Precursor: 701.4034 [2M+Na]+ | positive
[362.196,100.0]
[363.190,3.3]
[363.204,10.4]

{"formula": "C19H25N5O", "fragments": "362.196 C19H25N5NaO+", "rdbe": "10", "instrument": "Bruker timsTOF Pro 2", "collision_energy": "20 eV", "ccs": "246.9"}
